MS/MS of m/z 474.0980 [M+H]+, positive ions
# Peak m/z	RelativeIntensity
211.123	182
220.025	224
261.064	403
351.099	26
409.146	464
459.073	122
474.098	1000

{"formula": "C22H23N3O3S3", "rdbe": "13", "class": "Benzenesulfonamides", "groups": "amide; aniline nitrogen; sulfonamide; benzene ring", "smiles": "CC(=O)NS(=O)(=O)c1ccc(N=c2ssc3c2-c2cc(C)ccc2N(C)C3(C)C)cc1", "instrument": "Orbitrap ID-X", "collision_energy": "20% (normalized)"}
